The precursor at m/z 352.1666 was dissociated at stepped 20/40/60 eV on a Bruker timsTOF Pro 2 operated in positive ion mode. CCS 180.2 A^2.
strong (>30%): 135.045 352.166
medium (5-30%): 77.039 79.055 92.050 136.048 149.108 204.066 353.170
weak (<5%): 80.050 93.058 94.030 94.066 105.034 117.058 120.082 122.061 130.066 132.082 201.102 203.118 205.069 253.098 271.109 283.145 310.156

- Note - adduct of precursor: [M+H]+
- Mass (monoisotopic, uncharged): 351.1583
- Lost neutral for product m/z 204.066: C9H12N2
- Suggest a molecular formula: C20H21N3O3
- How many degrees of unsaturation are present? 12
- List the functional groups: lactam; secondary amine; benzene ring; pyridine
- Inferred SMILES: c1(C2C(NCc3cccc4c3OCO4)CC(=O)N2C2CC2)cccnc1
